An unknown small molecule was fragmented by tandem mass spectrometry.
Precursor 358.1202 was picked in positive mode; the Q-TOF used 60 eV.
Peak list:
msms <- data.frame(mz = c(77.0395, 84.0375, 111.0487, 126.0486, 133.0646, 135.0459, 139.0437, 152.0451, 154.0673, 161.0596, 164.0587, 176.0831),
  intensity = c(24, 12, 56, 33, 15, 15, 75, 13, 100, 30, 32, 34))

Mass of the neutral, [M+H]+ basis: 358.1202 - 1.0073 = 357.1129 Da
88 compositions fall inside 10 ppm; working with C18H16FN3O4 (+1.2 ppm; RDBE 12).
Interpreting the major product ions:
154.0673 C8H9FNO+, loss of C10H8N2O3
139.0437 C7H6FNO+, loss of C11H11N2O3
111.0487 C6H6FN+, loss of C12H11N2O4
84.0375 C5H5F+, loss of C13H12N3O4
The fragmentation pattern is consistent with COc1ccc(F)c(NCc2noc(C3COc4ccccc4O3)n2)c1, formula C18H16FN3O4.
